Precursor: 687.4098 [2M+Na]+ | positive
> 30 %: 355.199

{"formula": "C19H28N2O3", "instrument": "Bruker timsTOF Pro 2", "collision_energy": "60 eV", "ccs": "260.4"}
